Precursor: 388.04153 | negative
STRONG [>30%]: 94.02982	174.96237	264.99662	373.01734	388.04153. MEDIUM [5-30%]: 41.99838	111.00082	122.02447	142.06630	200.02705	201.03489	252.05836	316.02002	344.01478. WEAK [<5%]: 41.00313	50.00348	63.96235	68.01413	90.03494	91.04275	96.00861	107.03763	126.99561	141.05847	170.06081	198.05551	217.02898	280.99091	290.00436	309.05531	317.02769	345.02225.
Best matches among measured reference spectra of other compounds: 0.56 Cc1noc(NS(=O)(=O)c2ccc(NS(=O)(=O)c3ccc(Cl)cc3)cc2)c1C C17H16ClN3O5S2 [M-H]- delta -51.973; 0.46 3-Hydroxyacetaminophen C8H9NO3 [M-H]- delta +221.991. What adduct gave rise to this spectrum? [M-H]-. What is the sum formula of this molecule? C19H16ClNO4S. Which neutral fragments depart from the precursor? CH3 (a methyl radical) to 373.01734. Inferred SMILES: COc1ccc(Oc2ccc(NS(=O)(=O)c3ccc(Cl)cc3)cc2)cc1. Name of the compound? 4-chloro-N-[4-(4-methoxyphenoxy)phenyl]benzenesulfonamide. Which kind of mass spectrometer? Orbitrap ID-X, MSn scans merged into one pseudo-MS2. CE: stepped or merged NCE 20/40/45/60.
